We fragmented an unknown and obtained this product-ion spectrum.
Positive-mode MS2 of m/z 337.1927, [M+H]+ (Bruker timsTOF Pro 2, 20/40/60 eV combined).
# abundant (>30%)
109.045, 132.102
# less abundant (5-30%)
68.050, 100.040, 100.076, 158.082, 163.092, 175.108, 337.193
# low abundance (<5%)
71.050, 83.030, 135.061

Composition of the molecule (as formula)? C18H25FN2O3. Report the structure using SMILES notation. COC1CN(C(=O)NC(c2ccc(F)cc2)C2CCC2)CC1OC.
